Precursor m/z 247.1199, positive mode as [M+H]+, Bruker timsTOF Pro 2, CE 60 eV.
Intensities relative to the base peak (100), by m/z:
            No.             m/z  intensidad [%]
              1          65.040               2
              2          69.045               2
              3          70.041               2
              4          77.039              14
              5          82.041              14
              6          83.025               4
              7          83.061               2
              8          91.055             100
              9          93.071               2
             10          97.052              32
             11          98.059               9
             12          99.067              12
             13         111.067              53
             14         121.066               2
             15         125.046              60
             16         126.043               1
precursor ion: C12H15N4O2+
fragments: 125.046 C4H5N4O+; 111.067 C4H7N4+; 99.067 C3H7N4+; 97.052 C3H5N4+; 91.055 C7H7+; 82.041 C3H4N3+; 77.039 C6H5+
formula: C12H14N4O2
smiles: Cc1ccc(OCC(=O)Nc2nncn2C)cc1
